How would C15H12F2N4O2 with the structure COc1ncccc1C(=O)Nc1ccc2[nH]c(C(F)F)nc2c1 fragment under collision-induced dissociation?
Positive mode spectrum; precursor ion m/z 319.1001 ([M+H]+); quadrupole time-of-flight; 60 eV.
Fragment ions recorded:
peakList:
  - productMz: 78.035
    height: 80
  - productMz: 80.050
    height: 29
  - productMz: 108.045
    height: 30
  - productMz: 136.040
    height: 100
    annotation: "C7H6NO2+"
  - productMz: 163.055
    height: 22
  - productMz: 170.036
    height: 35
  - productMz: 190.042
    height: 60
  - productMz: 210.048
    height: 23
    annotation: "C9H6F2N3O+"
CCS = 175.4
